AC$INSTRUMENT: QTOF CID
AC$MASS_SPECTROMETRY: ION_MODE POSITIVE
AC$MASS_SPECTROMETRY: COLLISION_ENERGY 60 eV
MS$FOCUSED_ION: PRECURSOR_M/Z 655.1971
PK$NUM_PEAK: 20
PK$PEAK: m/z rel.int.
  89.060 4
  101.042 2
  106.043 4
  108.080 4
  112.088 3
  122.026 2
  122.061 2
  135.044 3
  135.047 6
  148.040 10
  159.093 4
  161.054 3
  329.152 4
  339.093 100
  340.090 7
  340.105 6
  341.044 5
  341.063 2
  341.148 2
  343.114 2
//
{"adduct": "[2M+Na]+", "neutral_mass": "316.1035", "formula": "C14H15F3N2O3", "smiles": "C1CC1c1occc1C(=O)N1CC(C(N)=O)C(C(F)(F)F)C1"}
